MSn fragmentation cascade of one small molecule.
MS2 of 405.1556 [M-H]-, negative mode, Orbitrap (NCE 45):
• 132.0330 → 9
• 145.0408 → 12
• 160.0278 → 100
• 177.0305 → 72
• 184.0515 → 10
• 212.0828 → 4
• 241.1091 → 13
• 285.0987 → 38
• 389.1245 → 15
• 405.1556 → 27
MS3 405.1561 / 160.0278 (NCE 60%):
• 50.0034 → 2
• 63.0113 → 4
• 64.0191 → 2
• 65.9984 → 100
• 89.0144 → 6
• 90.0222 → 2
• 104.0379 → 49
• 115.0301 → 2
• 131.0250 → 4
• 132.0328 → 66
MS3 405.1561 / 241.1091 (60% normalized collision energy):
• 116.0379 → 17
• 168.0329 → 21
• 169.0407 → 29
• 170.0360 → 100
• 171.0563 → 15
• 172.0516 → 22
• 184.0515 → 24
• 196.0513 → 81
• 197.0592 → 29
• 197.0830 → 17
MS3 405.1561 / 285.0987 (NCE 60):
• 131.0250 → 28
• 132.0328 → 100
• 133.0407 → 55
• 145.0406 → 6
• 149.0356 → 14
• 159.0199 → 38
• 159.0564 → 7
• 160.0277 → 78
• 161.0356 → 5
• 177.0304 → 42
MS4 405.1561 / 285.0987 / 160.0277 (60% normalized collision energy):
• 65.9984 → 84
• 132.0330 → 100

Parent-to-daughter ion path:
C22H21N4O4-, minus C14H17N2O2 gives C8H4N2O2-
C22H21N4O4-, minus C9H8O3 gives C13H13N4O-
C22H21N4O4-, minus C8H8O gives C14H13N4O3-, minus C6H9N2O gives C8H4N2O2-
1. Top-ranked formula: C22H22N4O4
2. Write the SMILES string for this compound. COc1ccnc2[nH]cc(C(=O)C(=O)N3CCN(C(=O)c4ccccc4)CC3C)c12
